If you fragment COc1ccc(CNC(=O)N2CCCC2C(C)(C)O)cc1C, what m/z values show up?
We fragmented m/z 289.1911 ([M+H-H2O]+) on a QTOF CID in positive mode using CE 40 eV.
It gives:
# BIG PEAKS
135.0808
# MID-SIZE PEAKS
91.0545 112.1125
# SMALL PEAKS
119.0493 120.0570 138.0918
